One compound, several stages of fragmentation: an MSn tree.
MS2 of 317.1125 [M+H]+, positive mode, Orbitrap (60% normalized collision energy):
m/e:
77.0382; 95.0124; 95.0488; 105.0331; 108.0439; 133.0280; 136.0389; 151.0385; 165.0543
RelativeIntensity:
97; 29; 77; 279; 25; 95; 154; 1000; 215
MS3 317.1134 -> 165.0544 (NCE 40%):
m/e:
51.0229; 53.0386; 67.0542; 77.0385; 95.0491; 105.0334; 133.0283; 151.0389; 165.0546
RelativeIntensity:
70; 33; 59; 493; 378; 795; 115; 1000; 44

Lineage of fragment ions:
C16H17N2O5+ -(C7H8N2O2)-> C9H9O3+
{"formula": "C16H16N2O5", "smiles": "COc1ccc(C(=O)NCc2ccc(OC)c(C(=O)O)c2)cn1"}
